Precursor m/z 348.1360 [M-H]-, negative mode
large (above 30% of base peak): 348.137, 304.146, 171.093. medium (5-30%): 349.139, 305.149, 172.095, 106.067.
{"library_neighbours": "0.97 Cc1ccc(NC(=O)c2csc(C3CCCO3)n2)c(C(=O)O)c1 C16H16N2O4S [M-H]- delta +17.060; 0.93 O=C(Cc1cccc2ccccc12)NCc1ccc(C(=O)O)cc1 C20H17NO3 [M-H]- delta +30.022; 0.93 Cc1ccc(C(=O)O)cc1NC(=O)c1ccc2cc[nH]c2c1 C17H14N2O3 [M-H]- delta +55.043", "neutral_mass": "349.1426", "formula": "C20H19N3O3", "precursor_ion": "C20H18N3O3-", "fragments": "304.146 C19H18N3O-; 171.093 C11H11N2-; 106.067 C7H8N-", "rdbe": "13", "smiles": "c1(C)c(C(=O)Nc2cccc(C(=O)O)c2C)cnn1-c1cccc(C)c1", "instrument": "Bruker timsTOF Pro 2", "collision_energy": "20 eV", "ccs": "186.3"}
